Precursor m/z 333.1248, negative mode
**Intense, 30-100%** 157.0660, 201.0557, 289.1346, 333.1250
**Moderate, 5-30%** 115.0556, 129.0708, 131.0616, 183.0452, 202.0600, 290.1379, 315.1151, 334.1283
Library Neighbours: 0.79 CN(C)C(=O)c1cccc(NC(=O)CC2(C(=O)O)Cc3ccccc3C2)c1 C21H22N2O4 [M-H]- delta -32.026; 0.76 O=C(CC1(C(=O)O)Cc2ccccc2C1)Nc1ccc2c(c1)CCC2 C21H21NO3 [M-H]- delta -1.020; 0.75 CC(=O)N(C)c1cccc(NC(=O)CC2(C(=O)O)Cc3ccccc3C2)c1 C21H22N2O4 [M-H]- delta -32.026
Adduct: [M-H]-
Neutral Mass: 334.1317
Formula: C20H18N2O3
Neutral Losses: CO2 (carbon dioxide) to 289.1346
Smiles: c1cc(NC(=O)CC2(C(=O)O)Cc3ccccc3C2)ccc1CC#N
Name: 2-({[4-(cyanomethyl)phenyl]carbamoyl}methyl)-2,3-dihydro-1H-indene-2-carboxylic acid
Instrument: Bruker timsTOF Pro 2
Collision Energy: stepped 20/40/60 eV
Ccs: 187.8
